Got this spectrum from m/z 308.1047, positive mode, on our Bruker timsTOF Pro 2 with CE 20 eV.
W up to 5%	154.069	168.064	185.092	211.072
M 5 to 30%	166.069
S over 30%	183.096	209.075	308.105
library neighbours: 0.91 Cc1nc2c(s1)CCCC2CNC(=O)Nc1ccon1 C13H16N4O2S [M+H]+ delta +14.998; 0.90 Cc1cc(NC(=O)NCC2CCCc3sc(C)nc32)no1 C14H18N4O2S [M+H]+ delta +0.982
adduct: [M+H]+
formula: C12H16F3N3OS
fragments: 209.075 C10H13N2OS+; 183.096 C9H15N2S+; 154.069 C8H12NS+
smiles: O=C(NCCc1nc2c(s1)CCCC2)NCC(F)(F)F
name: 1-[2-(4,5,6,7-tetrahydro-1,3-benzothiazol-2-yl)ethyl]-3-(2,2,2-trifluoroethyl)urea
